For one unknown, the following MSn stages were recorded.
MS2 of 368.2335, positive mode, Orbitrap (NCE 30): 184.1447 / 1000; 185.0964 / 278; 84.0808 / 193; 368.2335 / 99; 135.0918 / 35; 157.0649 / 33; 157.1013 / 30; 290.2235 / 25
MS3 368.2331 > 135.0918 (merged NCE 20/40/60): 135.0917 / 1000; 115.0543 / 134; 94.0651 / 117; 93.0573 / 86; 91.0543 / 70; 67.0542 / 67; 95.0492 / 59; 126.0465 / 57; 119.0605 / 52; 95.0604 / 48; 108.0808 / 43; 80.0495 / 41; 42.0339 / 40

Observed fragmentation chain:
C22H30N3O2+ -(C14H19NO2)-> C8H11N2+
1. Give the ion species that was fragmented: [M+H]+
2. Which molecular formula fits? C22H29N3O2
3. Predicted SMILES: O=C(C1CC12CCCc1ccccc12)N1CCCC(N2CCNCC2=O)C1
